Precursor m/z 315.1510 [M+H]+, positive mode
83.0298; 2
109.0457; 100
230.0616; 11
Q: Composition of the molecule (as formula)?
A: C18H19FN2O2
Q: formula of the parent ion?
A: C18H20FN2O2+
Q: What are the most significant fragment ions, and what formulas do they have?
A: 230.0616 C13H9FNO2+, 109.0457 C7H6F+
Q: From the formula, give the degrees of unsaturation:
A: 10
Q: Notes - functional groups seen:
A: amide; benzene ring; pyridine; aryl fluoride
Q: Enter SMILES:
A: O=C(NC1CCCC1)c1cccnc1OCc1ccccc1F
Q: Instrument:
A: Bruker timsTOF Pro 2
Q: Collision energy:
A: 40 eV
Q: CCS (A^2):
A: 175.5
